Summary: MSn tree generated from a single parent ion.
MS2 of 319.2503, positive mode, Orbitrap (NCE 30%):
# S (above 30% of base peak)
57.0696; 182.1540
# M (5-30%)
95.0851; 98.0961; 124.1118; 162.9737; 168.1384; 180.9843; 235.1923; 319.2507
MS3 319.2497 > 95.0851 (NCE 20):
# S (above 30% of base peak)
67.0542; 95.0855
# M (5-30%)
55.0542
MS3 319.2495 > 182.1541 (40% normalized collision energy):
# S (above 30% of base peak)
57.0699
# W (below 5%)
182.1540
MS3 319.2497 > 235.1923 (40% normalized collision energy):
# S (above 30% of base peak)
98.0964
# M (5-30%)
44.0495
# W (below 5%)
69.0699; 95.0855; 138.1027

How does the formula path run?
C18H31N4O+ -(C7H11N3)-> C11H20NO+
C18H31N4O+ -(C5H8O)-> C13H23N4+
What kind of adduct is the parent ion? [M+H]+
Assigned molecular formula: C18H30N4O
Structure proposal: CC(C)(C)C(=O)N1CCCC(Cn2cc(C3CCCC3)nn2)C1
